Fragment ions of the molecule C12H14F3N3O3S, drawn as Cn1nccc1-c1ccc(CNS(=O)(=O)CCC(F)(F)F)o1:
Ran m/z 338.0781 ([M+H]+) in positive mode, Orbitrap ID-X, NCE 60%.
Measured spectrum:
79.054=0.062
104.049=0.040
106.065=0.073
107.060=0.051
110.990=0.050
119.060=0.165
120.068=0.073
121.076=0.063
133.076=0.098
134.060=0.046
134.071=0.031
135.055=0.035
147.055=0.265
148.063=0.084
149.071=0.119
161.071=0.827
162.066=1.000
176.082=0.434
177.090=0.052
178.098=0.086
